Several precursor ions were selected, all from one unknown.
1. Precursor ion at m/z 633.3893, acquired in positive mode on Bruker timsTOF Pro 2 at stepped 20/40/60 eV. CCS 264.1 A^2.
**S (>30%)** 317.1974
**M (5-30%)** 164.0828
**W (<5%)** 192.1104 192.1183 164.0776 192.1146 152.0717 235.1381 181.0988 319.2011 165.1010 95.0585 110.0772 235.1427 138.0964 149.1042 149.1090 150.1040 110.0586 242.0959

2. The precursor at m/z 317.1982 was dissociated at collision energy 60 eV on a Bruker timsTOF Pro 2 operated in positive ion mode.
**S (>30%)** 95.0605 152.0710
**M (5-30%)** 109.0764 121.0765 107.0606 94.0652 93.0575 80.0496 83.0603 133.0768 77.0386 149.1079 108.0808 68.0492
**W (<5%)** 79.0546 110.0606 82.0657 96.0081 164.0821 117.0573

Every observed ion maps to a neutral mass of 316.1910 from 633.3893 as [2M+H]+, 316.1909 from 317.1982 as [M+H]+.
formula: C17H24N4O2
fragments: from the [M+H]+ precursor, 152.0710 C8H10NO2+, 121.0765 C7H9N2+, 109.0764 C6H9N2+, 107.0606 C6H7N2+, 95.0605 C5H7N2+
smiles: Cc1n[nH]cc1C1CCN(C(=O)c2cc(C(C)(C)C)on2)CC1
